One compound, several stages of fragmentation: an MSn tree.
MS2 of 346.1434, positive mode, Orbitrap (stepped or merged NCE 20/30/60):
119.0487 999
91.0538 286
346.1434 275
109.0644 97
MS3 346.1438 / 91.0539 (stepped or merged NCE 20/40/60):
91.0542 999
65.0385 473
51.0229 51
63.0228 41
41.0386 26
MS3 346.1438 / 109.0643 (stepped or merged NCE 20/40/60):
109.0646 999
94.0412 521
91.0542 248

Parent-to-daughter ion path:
C22H20NO3+, minus C15H13NO3 gives C7H7+
C22H20NO3+, minus C15H11NO2 gives C7H9O+
Adduct	[M+H]+
Formula	C22H19NO3
Smiles	Cc1ccccc1C(=O)Nc1ccc(OC(=O)c2ccccc2C)cc1
